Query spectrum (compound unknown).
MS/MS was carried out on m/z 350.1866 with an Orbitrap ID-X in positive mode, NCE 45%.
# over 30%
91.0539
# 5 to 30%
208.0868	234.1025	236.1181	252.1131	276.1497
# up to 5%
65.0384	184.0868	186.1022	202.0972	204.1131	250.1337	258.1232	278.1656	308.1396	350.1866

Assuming [M+H]+, what neutral mass results? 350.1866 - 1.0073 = 349.1793 Da.
With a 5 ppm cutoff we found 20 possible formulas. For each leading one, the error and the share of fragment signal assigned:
C12H25FN7O2P +0.5 ppm, 96%
C21H23N3O2 +0.8 ppm, 100%
C11H21F2N9O2 +2.0 ppm, 98%
C13H27N5O4S +2.7 ppm, 92%
C16H24ClN7 +3.3 ppm, 68%
Most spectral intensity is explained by C21H23N3O2; it sits at +0.8 ppm with RDBE 12.
Assigned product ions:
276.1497 C18H18N3+, loss of C3H6O2
252.1131 C15H14N3O+, loss of C6H10O
236.1181 C15H14N3+, loss of C6H10O2
234.1025 C15H12N3+, loss of C6H12O2
208.0868 C13H10N3+, loss of C8H14O2
91.0539 C7H7+, loss of C14H17N3O2; benzyl/tropylium
Explained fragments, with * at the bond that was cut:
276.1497 *c1nc(N(Cc2ccccc2)C(C)C)c2ccccc2n1
236.1181 *c1nc(N(*)Cc2ccccc2)c2ccccc2n1
234.1025 *c1nc(N(*)Cc2ccccc2)c2ccccc2n1
91.0539 *Cc1ccccc1
Top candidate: ethyl 4-[benzyl(propan-2-yl)amino]quinazoline-2-carboxylate, C21H23N3O2, SMILES CCOC(=O)c1nc(N(Cc2ccccc2)C(C)C)c2ccccc2n1
